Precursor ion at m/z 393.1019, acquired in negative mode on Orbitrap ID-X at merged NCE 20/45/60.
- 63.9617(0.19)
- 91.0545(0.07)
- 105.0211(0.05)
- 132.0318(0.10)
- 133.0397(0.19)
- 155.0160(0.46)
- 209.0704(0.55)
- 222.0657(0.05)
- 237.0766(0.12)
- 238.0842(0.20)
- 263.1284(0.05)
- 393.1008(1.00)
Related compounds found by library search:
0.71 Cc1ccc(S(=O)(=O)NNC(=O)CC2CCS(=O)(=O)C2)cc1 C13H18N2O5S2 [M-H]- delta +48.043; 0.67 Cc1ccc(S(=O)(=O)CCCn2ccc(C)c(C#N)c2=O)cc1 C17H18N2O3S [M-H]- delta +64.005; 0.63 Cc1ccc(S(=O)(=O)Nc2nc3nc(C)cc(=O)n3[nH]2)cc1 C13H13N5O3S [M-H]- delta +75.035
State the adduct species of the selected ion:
[M-H]-
Which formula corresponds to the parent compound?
C20H18N4O3S
Main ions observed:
238.0842 C13H10N4O-; 237.0766 C13H9N4O-; 133.0397 C7H5N2O-; 132.0318 C7H4N2O-; 63.9617 O2S-
From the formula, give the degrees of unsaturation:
14
What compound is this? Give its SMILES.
c1(Nc2[nH]n3c(=O)cc(C)nc3c2S(=O)(=O)c2ccc(C)cc2)ccccc1
